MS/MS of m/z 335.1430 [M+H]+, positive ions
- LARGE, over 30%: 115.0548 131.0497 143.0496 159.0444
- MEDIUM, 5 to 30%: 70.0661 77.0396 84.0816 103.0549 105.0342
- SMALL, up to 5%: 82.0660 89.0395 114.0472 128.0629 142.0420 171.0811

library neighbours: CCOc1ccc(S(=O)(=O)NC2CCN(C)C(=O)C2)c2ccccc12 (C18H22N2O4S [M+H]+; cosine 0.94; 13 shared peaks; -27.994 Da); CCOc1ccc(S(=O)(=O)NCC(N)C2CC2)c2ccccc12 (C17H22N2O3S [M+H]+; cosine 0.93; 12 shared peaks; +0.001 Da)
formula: C17H22N2O3S
fragments: 143.0496 C10H7O+, 115.0548 C9H7+, 70.0661 C4H8N+
smiles: CCOc1ccc(S(=O)(=O)NCC2CCCN2)c2ccccc12
instrument: Bruker timsTOF Pro 2
collision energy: 60 eV
ccs: 184.2
